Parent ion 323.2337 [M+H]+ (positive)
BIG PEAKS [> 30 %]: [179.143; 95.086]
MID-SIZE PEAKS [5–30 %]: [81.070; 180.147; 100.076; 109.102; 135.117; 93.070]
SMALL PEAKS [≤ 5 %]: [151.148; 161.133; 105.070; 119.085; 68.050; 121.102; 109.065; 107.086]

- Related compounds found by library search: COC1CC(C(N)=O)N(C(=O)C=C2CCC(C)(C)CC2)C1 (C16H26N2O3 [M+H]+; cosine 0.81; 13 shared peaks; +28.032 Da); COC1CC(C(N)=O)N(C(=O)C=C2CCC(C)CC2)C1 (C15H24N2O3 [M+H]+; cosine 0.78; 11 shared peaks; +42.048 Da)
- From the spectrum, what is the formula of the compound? C18H30N2O3
- Molecular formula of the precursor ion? C18H31N2O3+
- Which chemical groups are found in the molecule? amide; methoxy; pyrrolidine
- Structure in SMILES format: CC(C)(C)C1CCC(=CC(=O)N2CC(OC)CC2C(N)=O)CC1
- Which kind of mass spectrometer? Bruker timsTOF Pro 2
- Energy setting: 40 eV
- Collision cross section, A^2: 187.1
